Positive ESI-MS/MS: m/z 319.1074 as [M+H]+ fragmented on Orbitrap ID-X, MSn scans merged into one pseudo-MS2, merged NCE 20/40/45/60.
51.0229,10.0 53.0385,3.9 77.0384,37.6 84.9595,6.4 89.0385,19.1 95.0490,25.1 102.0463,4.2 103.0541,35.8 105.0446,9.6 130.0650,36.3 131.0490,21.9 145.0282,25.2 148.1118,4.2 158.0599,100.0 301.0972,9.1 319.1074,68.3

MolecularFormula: C19H14N2O3
Product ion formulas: 158.0599 C10H8NO+; 145.0282 C9H5O2+; 130.0650 C9H8N+; 103.0541 C8H7+; 77.0384 C6H5+
Anyone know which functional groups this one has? amide, benzene ring, pyridine, furan
Translate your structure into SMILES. O=C(NCc1ccc(-c2ccco2)nc1)c1cc2ccccc2o1
